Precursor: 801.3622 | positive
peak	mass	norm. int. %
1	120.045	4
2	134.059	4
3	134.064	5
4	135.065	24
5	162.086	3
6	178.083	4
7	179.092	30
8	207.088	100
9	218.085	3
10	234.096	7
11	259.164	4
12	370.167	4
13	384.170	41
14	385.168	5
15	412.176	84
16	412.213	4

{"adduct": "[2M+Na]+", "formula": "C19H24FN5O3", "fragments": "412.176 C19H24FN5NaO3+; 234.096 C8H13N5NaO2+; 179.092 C8H11N4O+", "groups": "carboxylic acid; amide; benzene ring; piperidine; aryl fluoride", "smiles": "Cc1nnnn1C(Cc1ccc(F)cc1)C(=O)N1CCCC(CCC(=O)O)C1", "instrument": "Bruker timsTOF Pro 2", "collision_energy": "60 eV", "ccs": "269.7"}
